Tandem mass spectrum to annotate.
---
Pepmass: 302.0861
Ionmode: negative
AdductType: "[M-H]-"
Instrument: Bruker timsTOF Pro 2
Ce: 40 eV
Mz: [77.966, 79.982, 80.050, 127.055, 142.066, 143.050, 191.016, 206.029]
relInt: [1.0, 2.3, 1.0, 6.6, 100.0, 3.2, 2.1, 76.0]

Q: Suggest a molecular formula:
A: C16H17NO3S
Q: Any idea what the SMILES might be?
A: C1(CO)C=CC(NS(=O)(=O)c2cccc3ccccc23)C1
